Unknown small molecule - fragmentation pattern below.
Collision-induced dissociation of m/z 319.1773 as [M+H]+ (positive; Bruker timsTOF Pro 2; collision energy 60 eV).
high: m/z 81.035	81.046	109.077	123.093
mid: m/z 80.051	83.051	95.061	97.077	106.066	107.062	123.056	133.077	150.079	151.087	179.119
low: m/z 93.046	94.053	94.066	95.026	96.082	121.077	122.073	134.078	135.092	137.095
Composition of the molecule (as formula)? C16H22N4O3. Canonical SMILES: CCn1cc(C2OCCCC2NC(=O)NCc2ccco2)cn1.
